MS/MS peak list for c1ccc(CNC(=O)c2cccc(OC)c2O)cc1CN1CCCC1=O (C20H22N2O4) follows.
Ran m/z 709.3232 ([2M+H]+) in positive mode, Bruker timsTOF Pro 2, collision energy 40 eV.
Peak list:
# Intense (30-100%)
355.1649; 188.1077
# Moderate (5-30%)
151.0376; 205.1323; 270.1135; 338.1423
# Faint (0-5%)
189.1049; 105.0704
